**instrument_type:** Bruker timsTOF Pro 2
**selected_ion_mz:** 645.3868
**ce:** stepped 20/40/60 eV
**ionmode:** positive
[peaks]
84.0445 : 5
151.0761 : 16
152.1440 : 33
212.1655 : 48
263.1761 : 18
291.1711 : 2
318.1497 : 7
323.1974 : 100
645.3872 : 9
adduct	[2M+H]+
neutral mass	322.1893
formula	C17H26N2O4
precursor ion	C34H53N4O8+
fragments	323.1974 C17H27N2O4+, 212.1655 C12H22NO2+, 152.1440 C10H18N+
rdbe	6
smiles	COC(=O)C1CC(C2CCCCC2)CN1C(=O)C1CCC(=O)N1
